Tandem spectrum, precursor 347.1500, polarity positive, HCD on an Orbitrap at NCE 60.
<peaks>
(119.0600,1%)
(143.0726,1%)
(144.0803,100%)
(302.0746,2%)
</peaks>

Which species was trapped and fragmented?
[M+H]+
Predicted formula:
C20H18N4O2
Fragment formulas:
144.0803 C10H10N+
Q: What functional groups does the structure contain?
amide, benzene ring, indole
Any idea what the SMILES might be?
Cn1cc(CC(=O)NCc2nc(-c3ccccc3)no2)c2ccccc21
